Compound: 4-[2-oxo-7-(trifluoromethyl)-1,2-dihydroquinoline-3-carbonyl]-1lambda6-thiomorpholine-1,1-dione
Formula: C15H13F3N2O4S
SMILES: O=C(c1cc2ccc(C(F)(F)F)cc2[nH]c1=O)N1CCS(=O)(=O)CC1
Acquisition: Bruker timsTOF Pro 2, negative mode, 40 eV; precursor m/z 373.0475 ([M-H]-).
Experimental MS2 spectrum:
90.986	7	C2H3O2S-
212.033	100	C10H5F3NO-
255.040	30
281.054	84	C13H8F3N2O2-
373.048	3	C15H12F3N2O4S-
Ion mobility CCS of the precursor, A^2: 178.2
